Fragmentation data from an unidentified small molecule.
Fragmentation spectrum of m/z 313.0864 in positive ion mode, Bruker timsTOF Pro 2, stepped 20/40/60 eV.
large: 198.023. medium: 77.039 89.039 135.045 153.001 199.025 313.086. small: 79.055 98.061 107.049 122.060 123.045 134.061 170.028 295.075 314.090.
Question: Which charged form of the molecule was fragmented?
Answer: [M+H]+
Question: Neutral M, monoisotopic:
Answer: 312.0780
Question: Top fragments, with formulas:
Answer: 198.023 C8H8NO3S+, 153.001 C7H5O2S+, 89.039 C7H5+
Question: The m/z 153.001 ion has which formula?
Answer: C7H5O2S+
Question: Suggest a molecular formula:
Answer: C13H16N2O5S
Question: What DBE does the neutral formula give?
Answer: 7
Question: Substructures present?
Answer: carboxylic acid, amide, sulfonamide, benzene ring, pyrrolidine
Question: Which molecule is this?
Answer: 1-(3-methyl-4-sulfamoylbenzoyl)pyrrolidine-3-carboxylic acid
Question: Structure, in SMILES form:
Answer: Cc1cc(C(=O)N2CCC(C(=O)O)C2)ccc1S(N)(=O)=O
